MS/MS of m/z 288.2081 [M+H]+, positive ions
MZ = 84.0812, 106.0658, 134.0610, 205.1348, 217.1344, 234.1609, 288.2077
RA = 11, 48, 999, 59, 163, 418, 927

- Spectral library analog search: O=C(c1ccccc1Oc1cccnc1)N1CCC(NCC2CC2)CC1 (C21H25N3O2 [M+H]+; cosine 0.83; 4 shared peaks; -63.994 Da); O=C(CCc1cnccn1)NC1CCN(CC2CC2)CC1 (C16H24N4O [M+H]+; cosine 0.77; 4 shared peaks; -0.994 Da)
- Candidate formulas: C15H30NO2P (-2.1 ppm), C17H25N3O (+3.7 ppm), C7H23F2N9O (+5.1 ppm), C12H25F4N3 (+8.2 ppm), C10H22FN9 (+9.1 ppm); 8 CHNOPSFCl formulas within 10 ppm
- Which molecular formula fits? C17H25N3O
- Formula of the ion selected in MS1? C17H26N3O+
- What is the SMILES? Cc1ccc(C(=O)N2CCC(NCC3CC3)CC2)c(C)n1
- Identity: N-(cyclopropylmethyl)-1-(2,6-dimethylpyridine-3-carbonyl)piperidin-4-amine
- Instrument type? Bruker timsTOF Pro 2
- Collision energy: 20 eV
